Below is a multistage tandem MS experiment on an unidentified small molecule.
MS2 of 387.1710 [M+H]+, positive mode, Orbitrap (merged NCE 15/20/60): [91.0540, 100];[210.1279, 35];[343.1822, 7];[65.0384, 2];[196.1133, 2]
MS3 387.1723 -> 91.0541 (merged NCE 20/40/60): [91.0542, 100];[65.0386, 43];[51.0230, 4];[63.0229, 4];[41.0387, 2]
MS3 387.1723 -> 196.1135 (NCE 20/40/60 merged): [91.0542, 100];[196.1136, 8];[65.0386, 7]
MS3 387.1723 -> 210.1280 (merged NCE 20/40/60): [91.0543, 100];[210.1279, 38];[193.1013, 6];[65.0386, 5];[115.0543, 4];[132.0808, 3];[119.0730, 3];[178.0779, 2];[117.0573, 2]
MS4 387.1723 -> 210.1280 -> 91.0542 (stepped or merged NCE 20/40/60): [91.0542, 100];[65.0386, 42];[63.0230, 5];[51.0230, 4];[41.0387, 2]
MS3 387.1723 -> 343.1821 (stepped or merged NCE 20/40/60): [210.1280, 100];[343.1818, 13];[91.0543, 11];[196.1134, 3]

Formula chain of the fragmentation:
C21H24FN2O4+ -(C14H17FN2O4)-> C7H7+
C21H24FN2O4+ -(C10H9NO3)-> C11H15FNO+
C21H24FN2O4+ -(C6H8FNO4)-> C15H16N+ -(C8H9N)-> C7H7+
C21H24FN2O4+ -(CO2)-> C20H24FN2O2+
{"formula": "C21H23FN2O4", "smiles": "CC(NC(=O)C(Cc1ccccc1)NC(=O)OCc1ccccc1)C(=O)CF"}
